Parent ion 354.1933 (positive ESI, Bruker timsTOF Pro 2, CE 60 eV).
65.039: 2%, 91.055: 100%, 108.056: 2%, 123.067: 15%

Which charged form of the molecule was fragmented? [M+H]+
Molecule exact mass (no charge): 353.1852
Molecular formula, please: C19H23N5O2
Identify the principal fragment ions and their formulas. 123.067 C5H7N4+; 91.055 C7H7+
Propose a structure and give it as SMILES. c1ccccc1CN1CCCC(O)(Cc2nc(-c3nccn3C)no2)C1
